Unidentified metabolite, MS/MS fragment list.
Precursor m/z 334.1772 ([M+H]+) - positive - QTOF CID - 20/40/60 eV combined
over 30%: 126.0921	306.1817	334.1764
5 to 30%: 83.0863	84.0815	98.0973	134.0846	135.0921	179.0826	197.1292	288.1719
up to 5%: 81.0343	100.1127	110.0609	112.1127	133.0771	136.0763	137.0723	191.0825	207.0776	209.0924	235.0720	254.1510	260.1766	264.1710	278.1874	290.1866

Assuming [M+H]+, what neutral mass results? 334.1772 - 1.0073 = 333.1699 Da.
Searched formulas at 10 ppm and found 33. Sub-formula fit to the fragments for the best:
C10H23N9O2S +1.1 ppm, 99%
C17H23N3O4 +3.2 ppm, 100%
C11H24N7O3P +6.3 ppm, 98%
C10H20FN9O3 +7.8 ppm, 98%
C17H23N3O4 is favoured by the fragmentation data (+3.2 ppm; RDBE 8).
Product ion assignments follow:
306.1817 C16H24N3O3+, loss of carbon monoxide (CO)
288.1719 C16H22N3O2+, loss of CH2O2
197.1292 C10H17N2O2+, loss of C7H7NO2
134.0846 C8H10N2+, loss of C9H14NO4
126.0921 C7H12NO+, loss of C10H12N2O3
98.0973 C6H12N+, loss of C11H12N2O4
83.0863 C6H11+, loss of C11H13N3O4
Explained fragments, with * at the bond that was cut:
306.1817 *CN(CCN(*)c1ccc(C)o1)C(=O)C(=O)N1CCCC(C)C1
126.0921 *C(=O)N1CCCC(C)C1
98.0973 *N1CCCC(C)C1
83.0863 *CCCC(C)C*
Hit: 1-[4-(5-methylfuran-2-yl)-3-oxopiperazin-1-yl]-2-(3-methylpiperidin-1-yl)ethane-1,2-dione, C17H23N3O4, Cc1ccc(N2CCN(C(=O)C(=O)N3CCCC(C)C3)CC2=O)o1
